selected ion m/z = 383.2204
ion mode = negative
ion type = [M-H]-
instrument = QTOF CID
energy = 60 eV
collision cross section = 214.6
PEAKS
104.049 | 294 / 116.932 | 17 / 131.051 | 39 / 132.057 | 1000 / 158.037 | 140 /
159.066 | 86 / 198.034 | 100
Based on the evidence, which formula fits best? C20H28N6O2
Predicted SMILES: O=C(NCC1(N2CCOCC2)CCCCC1)Nc1cnn(-c2ccccc2)n1
